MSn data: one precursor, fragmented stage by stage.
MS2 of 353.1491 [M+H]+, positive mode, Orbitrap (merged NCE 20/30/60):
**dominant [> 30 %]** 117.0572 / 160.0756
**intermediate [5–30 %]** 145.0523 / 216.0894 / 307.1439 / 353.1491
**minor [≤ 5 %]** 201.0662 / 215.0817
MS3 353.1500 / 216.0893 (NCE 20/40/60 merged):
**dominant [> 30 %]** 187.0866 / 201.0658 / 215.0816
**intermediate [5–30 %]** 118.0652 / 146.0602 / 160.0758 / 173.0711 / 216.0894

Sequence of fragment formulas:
C20H21N2O4+, minus C8H9O2 gives C12H12N2O2+
What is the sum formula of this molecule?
C20H20N2O4
Class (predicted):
Carboxylic acids and derivatives / Amino acids, peptides, and analogues
Deduced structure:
COc1ccc2c(ccn2CC(=O)NC(Cc2ccccc2)C(=O)O)c1
